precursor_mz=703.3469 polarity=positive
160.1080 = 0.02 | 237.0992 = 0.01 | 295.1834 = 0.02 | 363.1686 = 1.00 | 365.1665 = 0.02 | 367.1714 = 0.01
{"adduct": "[2M+Na]+", "neutral_mass": "340.1787", "formula": "C20H24N2O3", "precursor_ion": "C40H48N4NaO6+", "smiles": "Cc1ccc(-c2nc(CN3C(C(=O)O)CC4CCCCC43)co2)cc1", "instrument": "Bruker timsTOF Pro 2", "collision_energy": "20/40/60 eV combined", "ccs": "255.1"}
